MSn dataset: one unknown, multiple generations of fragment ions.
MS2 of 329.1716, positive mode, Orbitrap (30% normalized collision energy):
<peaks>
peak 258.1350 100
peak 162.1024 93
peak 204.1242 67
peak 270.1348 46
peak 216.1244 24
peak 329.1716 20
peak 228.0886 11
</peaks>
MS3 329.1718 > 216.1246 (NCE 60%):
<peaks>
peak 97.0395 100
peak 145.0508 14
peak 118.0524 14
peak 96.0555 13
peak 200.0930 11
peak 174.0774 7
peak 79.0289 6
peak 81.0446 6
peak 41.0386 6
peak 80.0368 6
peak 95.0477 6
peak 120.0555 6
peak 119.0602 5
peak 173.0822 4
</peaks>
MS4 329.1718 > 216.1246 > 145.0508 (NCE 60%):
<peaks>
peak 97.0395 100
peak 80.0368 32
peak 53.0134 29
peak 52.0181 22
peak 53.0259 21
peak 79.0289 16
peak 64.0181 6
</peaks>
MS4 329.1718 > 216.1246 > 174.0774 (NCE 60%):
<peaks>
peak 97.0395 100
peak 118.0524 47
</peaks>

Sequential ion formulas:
C16H21N6O2+ -(C5H7NO2)-> C11H14N5+ -(C4H9N)-> C7H5N4+
C16H21N6O2+ -(C5H7NO2)-> C11H14N5+ -(C3H6)-> C8H8N5+
Q: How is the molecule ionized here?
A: [M+H]+
Q: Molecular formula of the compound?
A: C16H20N6O2
Q: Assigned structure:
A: CC(=O)N1CC(C(=O)Nc2cc(C(C)C)nn2-c2ncccn2)C1
